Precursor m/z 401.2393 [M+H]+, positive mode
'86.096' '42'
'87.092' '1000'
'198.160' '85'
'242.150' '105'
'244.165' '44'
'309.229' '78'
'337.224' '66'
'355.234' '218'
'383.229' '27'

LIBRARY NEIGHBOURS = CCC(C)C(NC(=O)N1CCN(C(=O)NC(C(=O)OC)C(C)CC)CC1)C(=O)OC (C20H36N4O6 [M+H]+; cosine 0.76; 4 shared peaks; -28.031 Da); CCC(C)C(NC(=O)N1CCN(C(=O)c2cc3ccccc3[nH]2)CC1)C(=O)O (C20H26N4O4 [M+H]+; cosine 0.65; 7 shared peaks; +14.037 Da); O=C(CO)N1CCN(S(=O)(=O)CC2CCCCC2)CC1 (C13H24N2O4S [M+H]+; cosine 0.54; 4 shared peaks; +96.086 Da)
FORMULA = C18H32N4O6
RDBE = 5
GROUPS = carboxylic acid, urea, piperazine
SMILES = OC(=O)C(NC(=O)N1CCN(C(=O)NC(C(=O)O)C(C)CC)CC1)C(C)CC
INSTRUMENT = Orbitrap ID-X
COLLISION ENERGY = 20% (normalized)
